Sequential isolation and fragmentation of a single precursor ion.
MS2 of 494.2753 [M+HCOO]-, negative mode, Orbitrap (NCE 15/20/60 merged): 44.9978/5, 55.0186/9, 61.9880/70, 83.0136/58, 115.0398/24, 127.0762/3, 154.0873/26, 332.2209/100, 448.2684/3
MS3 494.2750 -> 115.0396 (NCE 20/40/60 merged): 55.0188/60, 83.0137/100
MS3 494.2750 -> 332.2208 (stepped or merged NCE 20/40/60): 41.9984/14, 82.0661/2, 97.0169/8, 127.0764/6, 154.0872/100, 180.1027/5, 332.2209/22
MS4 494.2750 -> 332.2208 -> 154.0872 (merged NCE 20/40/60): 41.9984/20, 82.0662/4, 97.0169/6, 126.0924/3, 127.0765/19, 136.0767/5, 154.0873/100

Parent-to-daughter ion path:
C26H40NO8- -(C21H33NO5)-> C5H7O3-
What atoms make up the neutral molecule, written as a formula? C25H39NO6
What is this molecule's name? Amiaspochalasin I
Write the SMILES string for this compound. COC(=O)C=CC(O)C(O)CCC(C)=CC1C=C(C)C(C)C2C(CC(C)C)NC(=O)C12O
Typical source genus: Aspergillus
